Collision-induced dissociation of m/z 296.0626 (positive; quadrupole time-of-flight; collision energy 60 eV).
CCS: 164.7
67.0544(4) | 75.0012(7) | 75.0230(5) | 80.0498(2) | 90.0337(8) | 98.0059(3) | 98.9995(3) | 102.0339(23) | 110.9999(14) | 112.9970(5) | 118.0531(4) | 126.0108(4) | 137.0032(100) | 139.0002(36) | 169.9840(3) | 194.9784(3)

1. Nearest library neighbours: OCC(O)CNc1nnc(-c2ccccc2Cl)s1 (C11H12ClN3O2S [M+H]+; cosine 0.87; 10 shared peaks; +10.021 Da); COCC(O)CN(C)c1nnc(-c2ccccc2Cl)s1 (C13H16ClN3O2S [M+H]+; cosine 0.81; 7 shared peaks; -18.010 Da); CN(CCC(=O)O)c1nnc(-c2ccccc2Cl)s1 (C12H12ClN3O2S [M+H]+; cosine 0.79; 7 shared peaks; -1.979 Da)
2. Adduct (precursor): [M+H]+
3. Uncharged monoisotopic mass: 295.0546
4. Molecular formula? C13H14ClN3OS
5. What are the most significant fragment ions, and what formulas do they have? 110.9999 C6H4Cl+, 75.0230 C6H3+, 67.0544 C5H7+
6. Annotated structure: Clc1ccccc1-c1nnc(NCC2CCCO2)s1
